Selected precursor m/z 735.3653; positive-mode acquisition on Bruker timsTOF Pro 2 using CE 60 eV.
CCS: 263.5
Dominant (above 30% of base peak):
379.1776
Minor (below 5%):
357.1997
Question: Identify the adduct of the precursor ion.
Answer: [2M+Na]+
Question: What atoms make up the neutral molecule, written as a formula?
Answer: C16H28N4O3S
Question: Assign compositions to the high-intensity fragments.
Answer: 379.1776 C16H28N4NaO3S+
